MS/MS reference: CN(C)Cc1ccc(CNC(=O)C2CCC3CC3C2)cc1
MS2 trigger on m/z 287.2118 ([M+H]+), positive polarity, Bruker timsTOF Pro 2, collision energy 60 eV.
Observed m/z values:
120.0807 104 C8H10N+
119.0736 47 C8H9N+
118.0652 47 C8H8N+
117.0568 22 C8H7N+
105.0700 22 C8H9+
105.0569 21 C7H7N+
103.0551 61 C8H7+
95.0856 999 C7H11+
93.0700 441 C7H9+
91.0544 968 C7H7+
79.0544 196 C6H7+
77.0387 491 C6H5+
67.0544 491 C5H7+
65.0387 75 C5H5+
